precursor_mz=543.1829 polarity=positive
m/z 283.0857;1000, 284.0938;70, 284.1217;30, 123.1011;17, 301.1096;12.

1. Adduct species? [2M+Na]+
2. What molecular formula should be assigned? C14H13FN2O2
3. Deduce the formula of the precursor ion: C28H26F2N4NaO4+
4. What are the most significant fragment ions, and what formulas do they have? 283.0857 C14H13FN2NaO2+
5. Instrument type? Bruker timsTOF Pro 2
6. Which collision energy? 20 eV
7. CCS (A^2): 254.0
